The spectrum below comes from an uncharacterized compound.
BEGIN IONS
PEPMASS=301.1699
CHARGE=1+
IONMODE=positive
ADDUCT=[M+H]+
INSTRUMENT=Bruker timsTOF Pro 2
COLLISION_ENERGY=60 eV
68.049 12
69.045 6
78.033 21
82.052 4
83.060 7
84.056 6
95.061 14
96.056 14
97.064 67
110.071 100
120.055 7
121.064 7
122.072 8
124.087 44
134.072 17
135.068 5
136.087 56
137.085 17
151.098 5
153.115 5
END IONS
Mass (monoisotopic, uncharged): 300.1620. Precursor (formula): C13H25N4O2S+. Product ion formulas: 136.087 C7H10N3+, 134.072 C7H8N3+, 124.087 C6H10N3+, 110.071 C5H8N3+, 95.061 C5H7N2+. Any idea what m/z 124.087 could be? C6H10N3+. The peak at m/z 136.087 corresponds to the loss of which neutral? C6H15NO2S. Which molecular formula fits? C13H24N4O2S. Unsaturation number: 4. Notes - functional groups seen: sulfonamide. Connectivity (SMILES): CCC(CC)CS(=O)(=O)NC1CCc2nnc(C)n2C1.
